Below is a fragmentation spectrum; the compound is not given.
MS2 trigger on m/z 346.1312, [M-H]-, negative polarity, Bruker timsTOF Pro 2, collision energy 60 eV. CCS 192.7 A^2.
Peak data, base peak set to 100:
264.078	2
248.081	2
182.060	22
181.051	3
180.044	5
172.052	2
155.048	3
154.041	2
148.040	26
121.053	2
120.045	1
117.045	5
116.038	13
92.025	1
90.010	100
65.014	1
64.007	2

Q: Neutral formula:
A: C19H17N5O2
Q: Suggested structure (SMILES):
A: c1(OC)ccc(C)cc1NC(=O)c1ccc(-n2ncc(C#N)c2N)cc1
